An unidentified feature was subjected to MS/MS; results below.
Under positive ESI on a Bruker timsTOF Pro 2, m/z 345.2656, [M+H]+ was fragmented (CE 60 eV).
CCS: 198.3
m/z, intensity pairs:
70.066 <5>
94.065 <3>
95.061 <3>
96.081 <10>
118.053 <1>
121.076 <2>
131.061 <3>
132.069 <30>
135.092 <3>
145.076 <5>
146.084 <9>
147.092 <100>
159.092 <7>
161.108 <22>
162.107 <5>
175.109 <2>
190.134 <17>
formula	C20H32N4O
rdbe	7
groups	amide; tertiary amine; piperidine; pyrimidine
smiles	Cc1ccnc(C2CCN(CCC(=O)NCC3CCCCC3)CC2)n1
